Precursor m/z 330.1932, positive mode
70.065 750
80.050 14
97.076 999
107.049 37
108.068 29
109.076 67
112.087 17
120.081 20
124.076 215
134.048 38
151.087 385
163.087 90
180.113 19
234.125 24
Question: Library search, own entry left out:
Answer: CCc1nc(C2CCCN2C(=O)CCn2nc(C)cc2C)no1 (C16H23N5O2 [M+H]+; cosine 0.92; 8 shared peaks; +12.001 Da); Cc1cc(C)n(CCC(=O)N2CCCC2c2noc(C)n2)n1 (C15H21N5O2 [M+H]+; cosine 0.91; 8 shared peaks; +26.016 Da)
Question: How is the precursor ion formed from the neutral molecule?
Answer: [M+H]+
Question: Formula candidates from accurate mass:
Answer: C9H25ClFN9O (+1.4 ppm), C17H23N5O2 (+2.3 ppm), C9H27N7O4S (+4.3 ppm), C12H29FN3O4P (-6.2 ppm); 27 CHNOPSFCl formulas within 10 ppm
Question: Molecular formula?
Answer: C17H23N5O2
Question: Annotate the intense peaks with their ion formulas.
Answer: 151.087 C8H11N2O+, 97.076 C5H9N2+, 70.065 C4H8N+
Question: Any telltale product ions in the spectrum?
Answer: 70.065 = pyrrolinium (proline/pyrrolidine immonium)
Question: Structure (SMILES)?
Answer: Cc1cc(C)n(CCC(=O)N2CCCC2c2noc(C3CC3)n2)n1
Question: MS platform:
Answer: Bruker timsTOF Pro 2
Question: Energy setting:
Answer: 40 eV
Question: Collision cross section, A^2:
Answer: 182.5
